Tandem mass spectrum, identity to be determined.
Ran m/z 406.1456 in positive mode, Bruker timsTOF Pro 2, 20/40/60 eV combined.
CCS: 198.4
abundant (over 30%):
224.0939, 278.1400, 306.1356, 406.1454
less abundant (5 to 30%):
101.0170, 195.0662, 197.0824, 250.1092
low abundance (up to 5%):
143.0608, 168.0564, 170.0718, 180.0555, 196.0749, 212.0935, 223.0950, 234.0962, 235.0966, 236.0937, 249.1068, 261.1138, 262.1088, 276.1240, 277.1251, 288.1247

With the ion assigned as [M+H]+, the free molecule has mass 406.1456 - 1.0073 = 405.1383.
Got 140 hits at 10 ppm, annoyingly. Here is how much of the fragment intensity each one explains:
C17H20FN7O2S 0.0 ppm, 99%
C21H25Cl2N3O +2.1 ppm, 99%
C20H25ClN3O2P +2.5 ppm, 99%
C20H19N7OS +2.8 ppm, 99%
C20H19N7OS and C21H25Cl2N3O explain the fragments about equally well. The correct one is C20H19N7OS (+2.8 ppm, RDBE 15).
Fragment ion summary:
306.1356 C17H16N5O+, loss of C3H4N2S
278.1400 C16H16N5+, loss of C4H4N2OS
250.1092 C14H12N5+, loss of C6H8N2OS
224.0939 C12H10N5+, loss of C8H10N2OS
101.0170 C3H5N2S+, loss of C17H15N5O
Parts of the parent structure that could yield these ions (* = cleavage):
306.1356 *C(=O)C1CCN(c2ncnc3c2cnn3-c2ccccc2)CC1
278.1400 *C1CCN(c2ncnc3c2cnn3-c2ccccc2)CC1
101.0170 *Nc1nccs1
Candidate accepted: O=C(Nc1nccs1)C1CCN(c2ncnc3c2cnn3-c2ccccc2)CC1, C20H19N7OS.
